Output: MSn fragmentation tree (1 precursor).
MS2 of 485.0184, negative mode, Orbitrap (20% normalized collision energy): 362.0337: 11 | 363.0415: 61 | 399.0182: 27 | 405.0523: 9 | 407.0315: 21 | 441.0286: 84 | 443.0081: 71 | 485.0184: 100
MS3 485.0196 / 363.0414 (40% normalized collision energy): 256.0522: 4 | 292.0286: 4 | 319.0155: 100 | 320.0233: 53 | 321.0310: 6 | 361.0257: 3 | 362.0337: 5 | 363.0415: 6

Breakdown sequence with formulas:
C24H15Cl2O7-, minus C3H3ClO3 gives C21H12ClO4-
adduct	[M-H]-
formula	C24H16Cl2O7
class	Organoheterocyclic compounds > Benzopyrans > 1-benzopyrans
smiles	CC(=O)Oc1cc2c(cc1Cl)C(c1ccccc1C(=O)O)c1cc(Cl)c(OC(C)=O)cc1O2
